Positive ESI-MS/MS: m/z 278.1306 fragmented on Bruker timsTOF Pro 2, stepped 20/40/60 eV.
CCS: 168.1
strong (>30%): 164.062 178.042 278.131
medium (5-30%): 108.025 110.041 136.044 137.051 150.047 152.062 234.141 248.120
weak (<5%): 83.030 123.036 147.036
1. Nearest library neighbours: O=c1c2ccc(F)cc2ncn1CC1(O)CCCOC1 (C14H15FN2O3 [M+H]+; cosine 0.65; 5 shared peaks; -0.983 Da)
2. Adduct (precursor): [M+H]+
3. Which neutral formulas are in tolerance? C7H16FN9S (-0.1 ppm), C14H16FN3O2 (+2.4 ppm), C12H21FNO3P (-3.6 ppm), C7H13F2N9O (+8.0 ppm); 18 CHNOPSFCl formulas within 10 ppm
4. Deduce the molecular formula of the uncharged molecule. C14H16FN3O2
5. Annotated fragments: 178.042 C8H5FN3O+, 164.062 C8H7FN3+, 150.047 C7H5FN3+, 137.051 C7H6FN2+, 136.044 C7H5FN2+
6. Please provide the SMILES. CC(C)C1(C(=O)Nc2nc3ccc(F)cc3[nH]2)COC1
